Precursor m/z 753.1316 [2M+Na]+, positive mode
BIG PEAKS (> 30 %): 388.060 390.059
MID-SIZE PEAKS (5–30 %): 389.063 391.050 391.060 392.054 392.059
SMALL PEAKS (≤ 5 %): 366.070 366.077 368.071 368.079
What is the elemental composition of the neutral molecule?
C17H17Cl2N3O2
Instrument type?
Bruker timsTOF Pro 2
Which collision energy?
20 eV
Collision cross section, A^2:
263.7
